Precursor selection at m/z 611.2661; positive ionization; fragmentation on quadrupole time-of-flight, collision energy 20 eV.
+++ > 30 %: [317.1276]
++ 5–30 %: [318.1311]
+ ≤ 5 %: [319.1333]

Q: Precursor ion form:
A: [2M+Na]+
Q: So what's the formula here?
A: C15H19FN2O3
Q: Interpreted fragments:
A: 317.1276 C15H19FN2NaO3+
Q: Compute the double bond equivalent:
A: 7
